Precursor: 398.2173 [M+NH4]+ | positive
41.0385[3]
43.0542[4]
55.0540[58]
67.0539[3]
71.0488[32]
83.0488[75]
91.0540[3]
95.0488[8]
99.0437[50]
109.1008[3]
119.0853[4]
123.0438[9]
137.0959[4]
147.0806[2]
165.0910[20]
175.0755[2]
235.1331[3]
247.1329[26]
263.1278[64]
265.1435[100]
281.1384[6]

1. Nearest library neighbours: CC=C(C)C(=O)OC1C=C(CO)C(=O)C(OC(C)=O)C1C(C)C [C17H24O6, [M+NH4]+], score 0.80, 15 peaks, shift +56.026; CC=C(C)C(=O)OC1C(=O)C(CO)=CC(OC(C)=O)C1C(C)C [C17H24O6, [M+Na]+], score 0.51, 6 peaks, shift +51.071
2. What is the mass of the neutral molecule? 380.1835
3. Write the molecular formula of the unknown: C20H28O7
4. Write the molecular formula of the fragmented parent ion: C20H32NO7+
5. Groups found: ester, ketone, alcohol
6. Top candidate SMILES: C(C)(=CCO)C(=O)OC1C(=O)C(CO)=CC(OC(=O)C(C)=CC)C1C(C)C
7. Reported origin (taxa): Sphaeranthus confertifolius
8. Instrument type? Orbitrap ID-X
9. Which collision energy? merged NCE 15/20/60
